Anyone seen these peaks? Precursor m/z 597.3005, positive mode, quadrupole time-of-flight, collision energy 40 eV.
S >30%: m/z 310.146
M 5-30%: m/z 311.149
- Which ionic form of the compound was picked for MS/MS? [2M+Na]+
- Candidate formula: C14H25NO3S
